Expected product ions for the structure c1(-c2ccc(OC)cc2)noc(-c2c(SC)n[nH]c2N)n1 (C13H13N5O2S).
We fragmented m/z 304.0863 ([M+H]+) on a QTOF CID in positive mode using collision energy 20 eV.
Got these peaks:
156.023 : 100; 287.060 : 69 C13H11N4O2S+
304.087 : 60 C13H14N5O2S+; 257.091 : 43 C12H11N5O2+
242.068 : 14 C11H8N5O2+; 114.002 : 6
181.018 : 6 C6H5N4OS+; 256.083 : 3 C12H10N5O2+
149.071 : 3 C8H9N2O+
